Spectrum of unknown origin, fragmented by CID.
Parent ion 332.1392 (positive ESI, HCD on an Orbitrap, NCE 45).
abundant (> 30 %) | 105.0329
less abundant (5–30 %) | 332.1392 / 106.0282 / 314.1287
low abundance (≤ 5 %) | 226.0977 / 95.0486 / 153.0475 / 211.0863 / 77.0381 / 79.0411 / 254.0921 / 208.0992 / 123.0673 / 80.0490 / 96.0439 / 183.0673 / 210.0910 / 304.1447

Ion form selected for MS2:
[M+H]+
Interpreted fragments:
314.1287 C20H16N3O+; 226.0977 C13H12N3O+; 211.0863 C13H11N2O+; 106.0282 C6H4NO+; 105.0329 C7H5O+; 79.0411 C5H5N+; 77.0381 C6H5+
Any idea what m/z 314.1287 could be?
C20H16N3O+
Losses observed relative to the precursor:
H2O (water) to 314.1287
Which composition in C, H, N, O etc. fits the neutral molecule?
C20H17N3O2
What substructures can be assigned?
amide; benzene ring; pyridine
Structure, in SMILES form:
Cc1cc(NC(=O)c2ccncc2)ccc1NC(=O)c1ccccc1
